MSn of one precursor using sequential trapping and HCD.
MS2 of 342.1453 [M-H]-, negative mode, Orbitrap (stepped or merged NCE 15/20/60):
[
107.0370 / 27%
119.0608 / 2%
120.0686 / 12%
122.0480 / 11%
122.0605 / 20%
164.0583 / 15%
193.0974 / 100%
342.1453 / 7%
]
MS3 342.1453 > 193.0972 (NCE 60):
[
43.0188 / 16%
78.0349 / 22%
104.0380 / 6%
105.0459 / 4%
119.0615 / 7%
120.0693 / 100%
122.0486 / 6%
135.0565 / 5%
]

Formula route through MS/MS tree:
C18H20N3O4- -(C8H7NO2)-> C10H13N2O2-
FORMULA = C18H21N3O4
SMILES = CCOC(=O)c1cc(NC(=O)Nc2cccc(OC)c2)c(C)nc1C
